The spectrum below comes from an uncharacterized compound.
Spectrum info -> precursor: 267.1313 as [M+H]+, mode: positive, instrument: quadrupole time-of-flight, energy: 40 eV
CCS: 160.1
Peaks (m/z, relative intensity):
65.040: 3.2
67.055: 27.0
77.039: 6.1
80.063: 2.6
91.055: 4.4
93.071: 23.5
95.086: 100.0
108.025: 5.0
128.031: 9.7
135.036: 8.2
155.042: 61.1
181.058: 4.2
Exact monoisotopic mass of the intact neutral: 266.1231. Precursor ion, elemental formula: C14H17F2N2O+. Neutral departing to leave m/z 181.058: C5H10O. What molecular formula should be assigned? C14H16F2N2O. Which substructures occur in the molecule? alcohol; aniline nitrogen; nitrile; benzene ring; aryl fluoride. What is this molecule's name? 3,5-difluoro-4-{[2-(hydroxymethyl)-2-methylcyclopentyl]amino}benzonitrile. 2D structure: CC1(CO)CCCC1Nc1c(F)cc(C#N)cc1F.
